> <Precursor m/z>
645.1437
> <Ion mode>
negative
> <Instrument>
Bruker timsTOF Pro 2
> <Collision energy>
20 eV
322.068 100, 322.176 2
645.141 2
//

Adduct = [2M-H]-
Formula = C11H15F2N3O4S
